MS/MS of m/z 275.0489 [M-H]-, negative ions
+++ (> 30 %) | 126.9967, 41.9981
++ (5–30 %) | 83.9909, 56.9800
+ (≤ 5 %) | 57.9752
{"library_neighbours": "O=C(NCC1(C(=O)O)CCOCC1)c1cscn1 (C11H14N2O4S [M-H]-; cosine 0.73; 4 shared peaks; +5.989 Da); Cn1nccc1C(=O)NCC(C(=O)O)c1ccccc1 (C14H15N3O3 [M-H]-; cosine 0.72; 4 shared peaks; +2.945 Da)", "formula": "C13H12N2O3S", "rdbe": "9", "smiles": "O=C(NCC(C(=O)O)c1ccccc1)c1cscn1", "instrument": "Orbitrap ID-X", "collision_energy": "NCE 15/20/60 merged"}
